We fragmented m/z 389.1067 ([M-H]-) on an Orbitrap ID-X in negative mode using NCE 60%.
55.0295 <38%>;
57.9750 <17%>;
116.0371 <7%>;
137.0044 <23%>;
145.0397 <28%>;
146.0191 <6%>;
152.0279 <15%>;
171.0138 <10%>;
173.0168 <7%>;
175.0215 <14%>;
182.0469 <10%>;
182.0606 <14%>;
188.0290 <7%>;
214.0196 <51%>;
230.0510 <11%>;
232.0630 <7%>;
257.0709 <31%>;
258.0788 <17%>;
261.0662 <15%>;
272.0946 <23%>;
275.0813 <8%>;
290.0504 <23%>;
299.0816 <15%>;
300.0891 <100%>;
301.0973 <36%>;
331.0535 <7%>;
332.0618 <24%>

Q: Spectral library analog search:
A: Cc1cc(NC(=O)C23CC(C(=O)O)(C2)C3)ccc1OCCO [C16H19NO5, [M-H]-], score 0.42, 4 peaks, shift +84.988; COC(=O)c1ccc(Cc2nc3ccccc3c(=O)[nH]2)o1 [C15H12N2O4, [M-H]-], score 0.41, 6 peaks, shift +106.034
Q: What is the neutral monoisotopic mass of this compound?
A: 390.1150
Q: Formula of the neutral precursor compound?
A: C21H18N4O2S
Q: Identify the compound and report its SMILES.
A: CNc1nc(C)c(-c2nc3ccccc3c(=O)n2-c2ccc(C(C)=O)cc2)s1
